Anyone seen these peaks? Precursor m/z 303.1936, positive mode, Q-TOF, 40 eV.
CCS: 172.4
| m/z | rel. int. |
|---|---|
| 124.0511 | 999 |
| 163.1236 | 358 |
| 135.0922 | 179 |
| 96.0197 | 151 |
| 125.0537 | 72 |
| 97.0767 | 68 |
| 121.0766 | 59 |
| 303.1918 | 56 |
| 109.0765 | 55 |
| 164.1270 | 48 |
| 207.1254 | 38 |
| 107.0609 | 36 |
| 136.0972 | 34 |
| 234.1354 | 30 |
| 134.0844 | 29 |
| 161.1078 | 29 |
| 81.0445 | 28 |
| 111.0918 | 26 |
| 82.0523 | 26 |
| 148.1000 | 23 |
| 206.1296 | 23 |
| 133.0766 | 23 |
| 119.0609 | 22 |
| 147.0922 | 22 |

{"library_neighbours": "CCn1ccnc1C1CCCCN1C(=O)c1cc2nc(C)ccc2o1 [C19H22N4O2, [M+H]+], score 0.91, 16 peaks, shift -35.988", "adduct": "[M+H]+", "candidate_formulas": "C12H23FN6O2 (-1.1 ppm), C14H26F4O2 (-1.9 ppm), C17H25F3O (+1.9 ppm), C15H22N6O (+2.7 ppm), C15H30N2S2 (+4.2 ppm); 17 CHNOPSFCl formulas within 10 ppm", "formula": "C15H22N6O", "name": "2-(1-ethyl-1H-imidazol-2-yl)-1-(2-ethyl-2H-1,2,3-triazole-4-carbonyl)piperidine", "smiles": "CCn1ncc(C(=O)N2CCCCC2c2nccn2CC)n1"}
